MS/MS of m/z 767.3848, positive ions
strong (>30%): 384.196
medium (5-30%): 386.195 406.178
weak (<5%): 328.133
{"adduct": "[2M+H]+", "formula": "C18H29N3O4S", "smiles": "CC(C)COc1ncccc1C(=O)N1CCCC(CN(C)S(C)(=O)=O)C1", "instrument": "Bruker timsTOF Pro 2", "collision_energy": "20 eV", "ccs": "268.9"}
